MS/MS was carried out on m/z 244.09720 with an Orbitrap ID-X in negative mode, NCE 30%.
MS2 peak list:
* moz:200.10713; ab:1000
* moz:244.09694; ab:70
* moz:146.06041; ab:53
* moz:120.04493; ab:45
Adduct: [M-H]-
Candidate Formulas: C12H17F2NS (-2.0 ppm), C9H15F4NO2 (+2.4 ppm), C14H15NO3 (-2.9 ppm), C7H12FN7O2 (+3.4 ppm), C6H17ClFN5O2 (-4.1 ppm); 7 CHNOPSFCl formulas within 5 ppm
Formula: C14H15NO3
Fragments: 200.10713 C13H14NO-, 146.06041 C9H8NO-, 120.04493 C7H6NO-
Neutral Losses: CO2 (carbon dioxide) to 200.10713
Smiles: O=C(O)c1cccc(C(=O)NC2CC=CCC2)c1
